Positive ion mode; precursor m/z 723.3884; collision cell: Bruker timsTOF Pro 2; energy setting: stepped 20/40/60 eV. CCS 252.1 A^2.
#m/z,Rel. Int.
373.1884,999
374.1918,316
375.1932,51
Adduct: [2M+Na]+
Formula: C22H26N2O2
Precursor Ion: C44H52N4NaO4+
Rdbe: 11
